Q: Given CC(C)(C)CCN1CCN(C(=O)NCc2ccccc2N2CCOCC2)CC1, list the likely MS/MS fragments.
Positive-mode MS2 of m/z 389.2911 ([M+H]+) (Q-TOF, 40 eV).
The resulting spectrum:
146.0971/0.07 [C10H12N+]
148.1130/0.06 [C10H14N+]
164.1078/0.03 [C10H14NO+]
171.1863/0.11 [C10H23N2+]
176.1075/1.00 [C11H14NO+]
197.1655/0.10 [C11H21N2O+]
219.1139/0.22 [C12H15N2O2+]
CCS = 208.1
